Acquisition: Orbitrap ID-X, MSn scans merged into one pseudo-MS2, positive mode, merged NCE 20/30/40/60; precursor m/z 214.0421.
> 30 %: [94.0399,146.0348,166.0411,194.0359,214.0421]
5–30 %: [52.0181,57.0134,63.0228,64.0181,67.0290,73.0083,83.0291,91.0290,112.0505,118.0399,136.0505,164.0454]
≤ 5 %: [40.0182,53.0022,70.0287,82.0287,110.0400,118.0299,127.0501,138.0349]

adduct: [M+H]+
formula: C8H5F2N3O2
groups: carboxylic acid; pyrazole; pyrimidine
smiles: O=C(O)c1cnc2ccnn2c1C(F)F
